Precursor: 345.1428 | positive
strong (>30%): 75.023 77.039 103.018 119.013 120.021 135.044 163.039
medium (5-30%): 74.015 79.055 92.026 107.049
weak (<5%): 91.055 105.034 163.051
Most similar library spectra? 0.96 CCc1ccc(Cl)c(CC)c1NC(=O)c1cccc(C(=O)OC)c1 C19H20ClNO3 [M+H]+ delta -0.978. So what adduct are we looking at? [M+H]+. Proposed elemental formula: C16H19F3N2O3. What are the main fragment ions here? 135.044 C8H7O2+, 120.021 C7H4O2+, 119.013 C7H3O2+, 103.018 C7H3O+, 75.023 C6H3+. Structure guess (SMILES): COC(=O)c1ccc(C(=O)N2CCN(C(C)C(F)(F)F)CC2)cc1. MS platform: Bruker timsTOF Pro 2. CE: 60 eV. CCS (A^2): 181.2.
